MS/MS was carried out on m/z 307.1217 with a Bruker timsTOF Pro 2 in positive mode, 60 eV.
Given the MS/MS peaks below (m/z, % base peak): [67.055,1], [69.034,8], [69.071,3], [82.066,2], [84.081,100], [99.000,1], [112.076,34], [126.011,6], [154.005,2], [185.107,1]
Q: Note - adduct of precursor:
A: [M+H]+
Q: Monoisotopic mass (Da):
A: 306.1135
Q: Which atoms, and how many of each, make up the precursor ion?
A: C16H20ClN2O2+
Q: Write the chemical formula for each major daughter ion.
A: 126.011 C6H5ClN+, 112.076 C6H10NO+, 84.081 C5H10N+, 69.034 C4H5O+
Q: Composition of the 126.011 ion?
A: C6H5ClN+
Q: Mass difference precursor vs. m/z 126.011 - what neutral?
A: C10H15NO2
Q: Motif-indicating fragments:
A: 84.081 = tetrahydropyridinium (piperidine type)
Q: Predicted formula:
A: C16H19ClN2O2
Q: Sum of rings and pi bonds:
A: 8
Q: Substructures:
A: amide, benzene ring, piperidine, aryl chloride
Q: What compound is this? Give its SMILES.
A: O=C(Nc1ccccc1Cl)C1CCCN(C(=O)C2CC2)C1
